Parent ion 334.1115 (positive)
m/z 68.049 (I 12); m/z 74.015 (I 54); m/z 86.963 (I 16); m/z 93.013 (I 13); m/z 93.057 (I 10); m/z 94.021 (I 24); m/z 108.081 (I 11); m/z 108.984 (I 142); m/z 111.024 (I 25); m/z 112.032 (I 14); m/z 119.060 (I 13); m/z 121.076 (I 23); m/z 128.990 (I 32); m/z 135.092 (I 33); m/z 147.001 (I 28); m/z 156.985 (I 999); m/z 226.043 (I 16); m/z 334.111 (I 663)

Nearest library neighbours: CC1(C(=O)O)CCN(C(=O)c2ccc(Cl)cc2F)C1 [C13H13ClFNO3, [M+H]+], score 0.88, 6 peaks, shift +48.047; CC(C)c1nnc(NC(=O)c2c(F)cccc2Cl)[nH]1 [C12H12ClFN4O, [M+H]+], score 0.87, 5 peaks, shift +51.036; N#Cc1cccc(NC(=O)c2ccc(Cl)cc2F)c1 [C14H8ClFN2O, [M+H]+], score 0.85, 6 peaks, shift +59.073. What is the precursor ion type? [M+H]+. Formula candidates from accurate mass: C12H22F3NO2S2 (-0.5 ppm), C17H17ClFN3O (-0.6 ppm), C9H19Cl2F2N7 (-1.4 ppm), C12H17ClF5N3 (+3.3 ppm), C12H20ClN5O2S (+4.8 ppm); 30 CHNOPSFCl formulas within 5 ppm. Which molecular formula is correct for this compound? C17H17ClFN3O. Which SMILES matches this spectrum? c1cc(F)c(C(=O)N2CCN(c3cnccc3C)CC2)cc1Cl. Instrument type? Orbitrap ID-X, MSn scans merged into one pseudo-MS2. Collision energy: stepped or merged NCE 15/20/40/45/60.
